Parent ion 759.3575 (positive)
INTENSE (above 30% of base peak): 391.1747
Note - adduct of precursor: [2M+Na]+. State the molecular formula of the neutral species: C20H24N4O3. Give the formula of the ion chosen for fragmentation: C40H48N8NaO6+. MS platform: Bruker timsTOF Pro 2. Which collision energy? 40 eV. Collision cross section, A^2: 288.5.
